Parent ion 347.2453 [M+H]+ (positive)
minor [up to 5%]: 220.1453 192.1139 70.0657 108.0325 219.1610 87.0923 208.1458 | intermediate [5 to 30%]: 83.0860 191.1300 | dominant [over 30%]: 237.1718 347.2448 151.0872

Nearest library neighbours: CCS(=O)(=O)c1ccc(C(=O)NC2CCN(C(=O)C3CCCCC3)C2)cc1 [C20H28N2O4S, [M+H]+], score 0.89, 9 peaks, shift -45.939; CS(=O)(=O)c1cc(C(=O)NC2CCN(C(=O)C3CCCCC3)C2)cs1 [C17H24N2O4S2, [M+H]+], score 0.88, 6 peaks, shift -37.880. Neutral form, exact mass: 346.2369. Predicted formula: C19H30N4O2. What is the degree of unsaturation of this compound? 7. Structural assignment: CC(C)Cc1cc(C(=O)NC2CCN(C(=O)C3CCCCC3)C2)[nH]n1. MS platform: Bruker timsTOF Pro 2. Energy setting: stepped 20/40/60 eV. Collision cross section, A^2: 194.8.
